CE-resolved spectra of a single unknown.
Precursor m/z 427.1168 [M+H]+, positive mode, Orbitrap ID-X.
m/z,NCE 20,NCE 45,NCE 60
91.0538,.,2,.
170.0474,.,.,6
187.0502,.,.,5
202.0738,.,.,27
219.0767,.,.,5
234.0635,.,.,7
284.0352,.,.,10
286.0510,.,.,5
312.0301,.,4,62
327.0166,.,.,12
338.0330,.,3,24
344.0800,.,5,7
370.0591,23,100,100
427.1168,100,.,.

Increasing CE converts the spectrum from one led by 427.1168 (C21H20ClN4O4+) to one led by 370.0591 (C18H13ClN3O4+).
formula: C21H19ClN4O4
class: Organoheterocyclic compounds > Quinolines and derivatives > Quinoline carboxamides
name: Lenvatinib
smiles: COc1cc2nccc(Oc3ccc(NC(=O)NC4CC4)c(Cl)c3)c2cc1C(N)=O
